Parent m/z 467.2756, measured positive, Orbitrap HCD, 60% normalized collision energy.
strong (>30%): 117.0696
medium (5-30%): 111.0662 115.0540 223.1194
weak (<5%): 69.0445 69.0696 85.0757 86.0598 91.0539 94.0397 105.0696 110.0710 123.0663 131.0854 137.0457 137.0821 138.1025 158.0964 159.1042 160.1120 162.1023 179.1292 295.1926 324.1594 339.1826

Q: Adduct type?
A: [M+H]+
Q: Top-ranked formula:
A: C25H34N6O3
Q: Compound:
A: Mutant IDH1 inhibitor
Q: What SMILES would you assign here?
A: CC(=O)N1CCN(Cc2ccc(C(C)Nc3nccc(N4C(=O)OCC4C(C)C)n3)cc2)CC1
